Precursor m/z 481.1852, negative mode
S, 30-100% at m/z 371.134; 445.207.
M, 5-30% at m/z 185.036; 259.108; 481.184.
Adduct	[M+Cl]-
Formula	C22H30N4O6
Class	Phenylcarbamic acid esters
Groups	amide; carbamate; benzene ring
Smiles	CC(C)(C)OC(=O)Nc1ccc(-c2cc(C(=O)NCCCCCCC(=O)NO)no2)cc1
Instrument	Orbitrap ID-X
Collision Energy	15% (normalized)
